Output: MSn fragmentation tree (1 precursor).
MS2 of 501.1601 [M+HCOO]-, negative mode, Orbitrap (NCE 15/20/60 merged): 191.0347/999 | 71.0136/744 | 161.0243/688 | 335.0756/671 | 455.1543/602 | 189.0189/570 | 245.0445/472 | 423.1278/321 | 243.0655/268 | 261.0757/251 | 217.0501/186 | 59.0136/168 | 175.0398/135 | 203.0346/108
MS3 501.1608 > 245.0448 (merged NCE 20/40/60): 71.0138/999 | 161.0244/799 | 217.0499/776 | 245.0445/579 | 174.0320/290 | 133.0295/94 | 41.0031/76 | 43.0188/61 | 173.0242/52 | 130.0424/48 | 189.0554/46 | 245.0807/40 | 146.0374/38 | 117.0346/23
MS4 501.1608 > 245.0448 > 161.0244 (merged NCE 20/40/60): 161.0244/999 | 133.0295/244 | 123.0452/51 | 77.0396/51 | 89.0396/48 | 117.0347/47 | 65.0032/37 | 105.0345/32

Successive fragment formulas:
C22H29O13- -(C9H20O8)-> C13H9O5- -(C4H4O2)-> C9H5O3-
FORMULA: C21H28O11
CLASS: Fatty acyl glycosides
SMILES: COc1cc2oc(=O)ccc2cc1C(OC1OC(CO)C(O)C(O)C1O)C(O)C(C)(C)O
